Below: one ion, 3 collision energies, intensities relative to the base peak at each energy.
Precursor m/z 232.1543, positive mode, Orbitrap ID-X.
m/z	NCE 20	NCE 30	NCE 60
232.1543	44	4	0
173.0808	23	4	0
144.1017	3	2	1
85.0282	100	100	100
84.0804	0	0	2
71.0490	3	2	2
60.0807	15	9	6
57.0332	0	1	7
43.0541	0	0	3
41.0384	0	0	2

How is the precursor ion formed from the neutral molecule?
[M]+
Which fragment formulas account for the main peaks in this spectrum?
173.0808 C8H13O4+; 85.0282 C4H5O2+; 60.0807 C3H10N+
Suggest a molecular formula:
C11H22NO4+
Class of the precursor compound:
Lipids and lipid-like molecules > Fatty Acyls > Fatty acid esters
Biosynthetic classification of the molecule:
Fatty acids; Fatty esters
In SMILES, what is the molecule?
CCCC(=O)OC(CC(=O)O)C[N+](C)(C)C
Compound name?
O-Butanoylcarnitine
Known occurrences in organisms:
Homo sapiens, Caenorhabditis elegans
